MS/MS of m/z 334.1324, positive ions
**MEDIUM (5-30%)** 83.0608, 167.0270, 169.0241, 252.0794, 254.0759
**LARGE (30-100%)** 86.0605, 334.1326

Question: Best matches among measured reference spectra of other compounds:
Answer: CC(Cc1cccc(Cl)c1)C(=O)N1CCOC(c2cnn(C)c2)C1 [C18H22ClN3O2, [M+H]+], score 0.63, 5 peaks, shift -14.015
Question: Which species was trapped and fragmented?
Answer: [M+H]+
Question: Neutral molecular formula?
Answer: C17H20ClN3O2
Question: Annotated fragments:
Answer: 252.0794 C13H15ClNO2+, 167.0270 C9H8ClO+, 86.0605 C4H8NO+, 83.0608 C4H7N2+
Question: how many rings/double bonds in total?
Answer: 9
Question: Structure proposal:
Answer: Cc1nccn1CCCC(=O)NC1CCOc2c(Cl)cccc21
Question: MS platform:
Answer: Bruker timsTOF Pro 2
Question: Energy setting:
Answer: 20 eV
Question: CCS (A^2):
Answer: 170.6
